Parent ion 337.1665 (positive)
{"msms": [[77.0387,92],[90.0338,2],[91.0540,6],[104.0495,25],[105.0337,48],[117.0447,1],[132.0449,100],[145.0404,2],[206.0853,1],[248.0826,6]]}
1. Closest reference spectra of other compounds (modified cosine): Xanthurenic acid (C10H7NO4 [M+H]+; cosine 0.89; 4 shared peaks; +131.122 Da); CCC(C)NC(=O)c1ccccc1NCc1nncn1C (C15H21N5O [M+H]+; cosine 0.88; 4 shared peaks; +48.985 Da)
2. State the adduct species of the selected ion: [M+H]+
3. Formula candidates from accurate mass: C13H25ClF4N2O (+0.2 ppm), C19H20N4O2 (+1.8 ppm), C13H22F2N4O4 (-5.0 ppm), C12H25N4O5P (+8.8 ppm); 44 CHNOPSFCl formulas within 10 ppm
4. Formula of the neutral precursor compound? C19H20N4O2
5. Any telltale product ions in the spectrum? 105.0337 = benzoyl, 77.0387 = phenyl
6. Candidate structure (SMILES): Cc1cccc(-c2noc(CNc3ccccc3C(=O)N(C)C)n2)c1
7. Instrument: Bruker timsTOF Pro 2
8. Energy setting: 60 eV
9. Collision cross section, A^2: 179.2
